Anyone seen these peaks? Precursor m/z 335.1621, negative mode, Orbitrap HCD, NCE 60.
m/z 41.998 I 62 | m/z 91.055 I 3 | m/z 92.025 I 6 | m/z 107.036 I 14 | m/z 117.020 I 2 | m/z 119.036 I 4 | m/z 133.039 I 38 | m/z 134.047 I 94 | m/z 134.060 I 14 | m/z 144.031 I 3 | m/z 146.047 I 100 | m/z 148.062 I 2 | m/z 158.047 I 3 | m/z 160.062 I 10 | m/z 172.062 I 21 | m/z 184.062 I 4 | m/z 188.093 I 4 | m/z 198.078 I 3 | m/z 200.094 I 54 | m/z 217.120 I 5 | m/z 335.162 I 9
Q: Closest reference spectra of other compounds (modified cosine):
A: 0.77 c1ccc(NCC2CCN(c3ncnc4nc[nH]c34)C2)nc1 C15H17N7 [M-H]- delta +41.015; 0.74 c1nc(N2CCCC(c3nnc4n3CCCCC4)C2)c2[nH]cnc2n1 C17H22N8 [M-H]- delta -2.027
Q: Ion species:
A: [M-H]-
Q: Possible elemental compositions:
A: C10H24N8O3S (+0.5 ppm), C18H20N6O (-1.4 ppm), C16H29ClO5 (-2.9 ppm); 19 CHNOPSFCl formulas within 5 ppm
Q: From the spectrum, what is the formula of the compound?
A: C18H20N6O
Q: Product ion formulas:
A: 146.047 C6H4N5-; 134.047 C5H4N5-; 41.998 CNO-
Q: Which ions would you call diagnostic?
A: 134.047 = deprotonated adenine, 41.998 = cyanate
Q: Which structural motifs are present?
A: amide; benzene ring; piperidine; imidazole; pyrimidine
Q: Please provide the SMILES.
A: C1CC(NC(=O)c2ccccc2C)CCN1c1ncnc2nc[nH]c12
